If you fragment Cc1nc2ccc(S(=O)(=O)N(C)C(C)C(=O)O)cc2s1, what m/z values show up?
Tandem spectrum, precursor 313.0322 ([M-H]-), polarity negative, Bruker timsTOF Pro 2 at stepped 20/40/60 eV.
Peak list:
Mz:106.996, intensity:0.03; Mz:148.023, intensity:0.81, label:C8H6NS-; Mz:164.017, intensity:0.03; Mz:177.050, intensity:0.10; Mz:211.985, intensity:1.00, label:C8H6NO2S2-; Mz:241.012, intensity:0.34, label:C9H9N2O2S2-; Mz:313.032, intensity:0.18, label:C12H13N2O4S2-
